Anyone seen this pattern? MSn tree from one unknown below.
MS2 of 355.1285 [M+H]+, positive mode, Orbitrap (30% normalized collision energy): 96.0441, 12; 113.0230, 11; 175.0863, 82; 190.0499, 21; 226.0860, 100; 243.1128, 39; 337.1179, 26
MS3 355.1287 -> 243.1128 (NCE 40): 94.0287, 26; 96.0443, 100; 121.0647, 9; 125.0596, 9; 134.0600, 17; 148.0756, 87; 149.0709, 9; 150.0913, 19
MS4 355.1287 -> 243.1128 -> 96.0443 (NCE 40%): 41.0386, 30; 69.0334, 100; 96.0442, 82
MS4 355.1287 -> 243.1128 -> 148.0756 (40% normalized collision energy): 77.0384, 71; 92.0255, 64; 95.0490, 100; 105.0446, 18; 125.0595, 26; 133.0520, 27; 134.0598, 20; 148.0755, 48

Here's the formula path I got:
C19H19N2O5+ -(C5H4O3)-> C14H15N2O2+ -(C9H9NO)-> C5H6NO+
C19H19N2O5+ -(C5H4O3)-> C14H15N2O2+ -(C5H5NO)-> C9H10NO+
formula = C19H18N2O5
smiles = COc1ccc(C2=NN(C(=O)C3CC3C(=O)O)C(c3ccco3)C2)cc1
